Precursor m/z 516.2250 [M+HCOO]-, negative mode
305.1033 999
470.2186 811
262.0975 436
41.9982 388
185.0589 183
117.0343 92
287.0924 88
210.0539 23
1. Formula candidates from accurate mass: C27H29N5O3 (-0.5 ppm), C22H30ClN9O (+1.3 ppm), C20H35ClN7O2P (-2.2 ppm); 72 CHNOPSFCl formulas within 5 ppm
2. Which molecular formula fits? C27H29N5O3
3. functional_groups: amide, benzene ring, piperidine, pyrazole
4. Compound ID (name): Zanubrutinib
5. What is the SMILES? C=CC(=O)N1CCC(C2CCNc3c(C(N)=O)c(-c4ccc(Oc5ccccc5)cc4)nn32)CC1
6. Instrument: Orbitrap ID-X, MSn scans merged into one pseudo-MS2
7. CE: NCE 15/20/40/60 merged
